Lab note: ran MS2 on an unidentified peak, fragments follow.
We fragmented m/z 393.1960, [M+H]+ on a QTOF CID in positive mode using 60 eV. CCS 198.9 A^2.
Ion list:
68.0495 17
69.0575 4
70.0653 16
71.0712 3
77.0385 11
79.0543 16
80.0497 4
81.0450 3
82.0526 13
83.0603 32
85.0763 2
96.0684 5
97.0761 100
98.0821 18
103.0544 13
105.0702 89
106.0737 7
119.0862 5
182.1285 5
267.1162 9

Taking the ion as [M+H]+, the neutral mass is 393.1960 - 1.0073 = 392.1887 Da.
10 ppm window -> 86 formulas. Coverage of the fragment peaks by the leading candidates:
C12H28N10OS2 -0.4 ppm, 100%
C17H22F2N8O +0.7 ppm, 100%
C19H28N4O3S +1.3 ppm, 100%
C16H26F2N4O5 +4.1 ppm, 100%
The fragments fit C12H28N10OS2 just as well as C19H28N4O3S, but the true formula is C19H28N4O3S (+1.3 ppm, RDBE 8).
Peak-by-peak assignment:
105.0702 C8H9+, loss of C11H20N4O3S
103.0544 C8H7+, loss of C11H22N4O3S
97.0761 C5H9N2+, loss of C14H20N2O3S
83.0603 C4H7N2+, loss of C15H22N2O3S
82.0526 C4H6N2+, loss of C15H23N2O3S
70.0653 C4H8N+, loss of C15H21N3O3S
68.0495 C4H6N+, loss of C15H23N3O3S
Structural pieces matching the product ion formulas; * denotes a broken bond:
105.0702 *c1cc(C)ccc1C
103.0544 *c1cc(C)ccc1C
97.0761 *CN1CCN(*)CC1
83.0603 *N1CCN(*)CC1
The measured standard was 1-[(5-tert-butyl-1,2,4-oxadiazol-3-yl)methyl]-4-(2,5-dimethylbenzenesulfonyl)piperazine (C19H28N4O3S), SMILES Cc1ccc(C)c(S(=O)(=O)N2CCN(Cc3noc(C(C)(C)C)n3)CC2)c1.
